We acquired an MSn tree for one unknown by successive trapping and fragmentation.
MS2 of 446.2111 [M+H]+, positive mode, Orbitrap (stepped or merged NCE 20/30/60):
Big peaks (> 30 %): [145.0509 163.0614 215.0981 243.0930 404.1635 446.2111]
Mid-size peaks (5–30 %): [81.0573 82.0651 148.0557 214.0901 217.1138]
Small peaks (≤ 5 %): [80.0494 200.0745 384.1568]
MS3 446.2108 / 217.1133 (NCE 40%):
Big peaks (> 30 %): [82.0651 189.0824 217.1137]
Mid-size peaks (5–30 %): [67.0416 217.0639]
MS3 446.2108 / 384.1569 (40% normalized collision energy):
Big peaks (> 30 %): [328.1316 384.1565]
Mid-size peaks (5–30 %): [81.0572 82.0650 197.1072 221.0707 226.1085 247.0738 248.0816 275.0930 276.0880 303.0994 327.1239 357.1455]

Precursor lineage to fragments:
C24H25FN7O+, minus C11H11N5O gives C13H14FN2+
C24H25FN7O+, minus C3H7F gives C21H18N7O+
formula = C24H24FN7O
smiles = Cc1cc(F)c(C(=O)Nc2cccc(-c3nncn3C(C)C)n2)cc1-n1cnc(C2CC2)c1
name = Selonsertib
